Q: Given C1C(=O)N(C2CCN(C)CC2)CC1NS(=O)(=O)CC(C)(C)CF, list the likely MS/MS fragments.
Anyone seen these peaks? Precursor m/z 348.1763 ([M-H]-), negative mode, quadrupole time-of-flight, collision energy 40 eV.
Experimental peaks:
241.0898 41
168.0498 3
148.0442 100
142.9911 8
119.0168 11
101.0068 8
91.9810 43
64.9701 4
CCS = 189.6
